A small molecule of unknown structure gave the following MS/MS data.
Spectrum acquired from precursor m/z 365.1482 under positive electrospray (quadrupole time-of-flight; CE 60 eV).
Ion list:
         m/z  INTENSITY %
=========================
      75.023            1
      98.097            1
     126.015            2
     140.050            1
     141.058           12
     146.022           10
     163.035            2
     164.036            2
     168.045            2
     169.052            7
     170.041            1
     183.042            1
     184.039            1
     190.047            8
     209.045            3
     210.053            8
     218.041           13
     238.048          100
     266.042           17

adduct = [M+H]+
formula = C19H19F3N2O2
smiles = O=C(c1ccc(Oc2ccc(C(F)(F)F)cn2)cc1)N1CCCCCC1
